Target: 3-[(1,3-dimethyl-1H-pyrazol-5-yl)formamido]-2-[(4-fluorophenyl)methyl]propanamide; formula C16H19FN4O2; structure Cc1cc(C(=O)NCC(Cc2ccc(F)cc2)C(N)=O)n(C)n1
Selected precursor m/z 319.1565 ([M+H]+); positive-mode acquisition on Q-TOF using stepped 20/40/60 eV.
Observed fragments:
Mass	abundance	ion
123.0556	1.00	C6H7N2O+
302.1298	0.42	C16H17FN3O2+
152.0821	0.34	C7H10N3O+
135.0606	0.25	C9H8F+
163.0555	0.19	C10H8FO+
115.0546	0.11	C9H7+
319.1563	0.10	C16H20FN4O2+
109.0449	0.10	C7H6F+
Ion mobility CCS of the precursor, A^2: 171.4
